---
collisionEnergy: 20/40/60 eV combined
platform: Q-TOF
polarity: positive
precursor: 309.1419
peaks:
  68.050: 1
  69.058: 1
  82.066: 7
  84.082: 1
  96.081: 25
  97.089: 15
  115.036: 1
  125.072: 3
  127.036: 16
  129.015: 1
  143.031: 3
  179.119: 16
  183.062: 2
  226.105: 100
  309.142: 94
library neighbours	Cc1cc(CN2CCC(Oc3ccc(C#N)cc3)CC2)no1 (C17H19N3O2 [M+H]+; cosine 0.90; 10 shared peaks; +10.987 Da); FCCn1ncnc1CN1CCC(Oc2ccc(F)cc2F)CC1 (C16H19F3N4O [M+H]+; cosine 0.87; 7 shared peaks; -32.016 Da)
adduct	[M+H]+
candidate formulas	C11H24N4O2S2 (+1.8 ppm), C7H20F3N6O2P (+2.9 ppm), C16H18F2N2O2 (+3.2 ppm), C11H16F4N6 (-8.5 ppm); 34 CHNOPSFCl formulas within 10 ppm
formula	C16H18F2N2O2
smiles	C1(Oc2ccc(F)cc2F)CCN(Cc2cc(C)on2)CC1
